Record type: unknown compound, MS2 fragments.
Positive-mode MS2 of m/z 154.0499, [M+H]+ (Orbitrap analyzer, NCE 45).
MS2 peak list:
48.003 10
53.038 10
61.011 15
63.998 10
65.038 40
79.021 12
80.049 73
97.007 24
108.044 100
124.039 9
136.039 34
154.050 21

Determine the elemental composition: C7H7NO3
Molecular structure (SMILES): Nc1cc(C(=O)O)ccc1O
Substance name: 3-Amino-4-hydroxybenzoic acid
